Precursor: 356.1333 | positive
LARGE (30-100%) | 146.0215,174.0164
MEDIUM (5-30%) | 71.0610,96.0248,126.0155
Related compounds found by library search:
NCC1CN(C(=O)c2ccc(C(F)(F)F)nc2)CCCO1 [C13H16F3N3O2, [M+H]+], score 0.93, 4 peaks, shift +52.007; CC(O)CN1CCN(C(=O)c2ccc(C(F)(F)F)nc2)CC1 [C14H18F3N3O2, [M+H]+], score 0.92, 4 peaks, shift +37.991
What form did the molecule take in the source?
[M+H]+
Top-ranked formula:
C15H16F3N5O2
Exercise: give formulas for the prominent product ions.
174.0164 C7H3F3NO+, 146.0215 C6H3F3N+, 126.0155 C6H2F2N+
Identify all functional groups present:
amide; pyridine; pyrrolidine; trifluoromethyl
Top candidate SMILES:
CN(C)c1noc(C2CCCN2C(=O)c2ccnc(C(F)(F)F)c2)n1
Title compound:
N,N-dimethyl-5-{1-[2-(trifluoromethyl)pyridine-4-carbonyl]pyrrolidin-2-yl}-1,2,4-oxadiazol-3-amine
Instrument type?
Bruker timsTOF Pro 2
Energy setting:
60 eV
Collision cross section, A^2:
181.8
